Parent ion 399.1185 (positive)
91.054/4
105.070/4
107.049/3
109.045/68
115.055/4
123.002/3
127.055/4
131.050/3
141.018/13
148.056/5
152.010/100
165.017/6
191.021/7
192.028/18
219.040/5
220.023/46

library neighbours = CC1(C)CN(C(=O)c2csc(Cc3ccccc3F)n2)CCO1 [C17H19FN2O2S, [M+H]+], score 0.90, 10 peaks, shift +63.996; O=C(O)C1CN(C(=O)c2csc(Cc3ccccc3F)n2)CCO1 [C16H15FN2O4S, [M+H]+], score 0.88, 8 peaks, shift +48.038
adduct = [M+H]+
formula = C21H19FN2O3S
fragments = 220.023 C11H7FNOS+, 219.040 C11H8FN2S+, 192.028 C10H7FNS+, 115.055 C9H7+, 109.045 C7H6F+, 107.049 C7H7O+, 105.070 C8H9+, 91.054 C7H7+
smiles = O=C(c1csc(Cc2ccccc2F)n1)N1CCOC(c2cccc(O)c2)C1
name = 3-(4-{2-[(2-fluorophenyl)methyl]-1,3-thiazole-4-carbonyl}morpholin-2-yl)phenol
instrument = Bruker timsTOF Pro 2
collision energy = 60 eV
ccs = 195.1
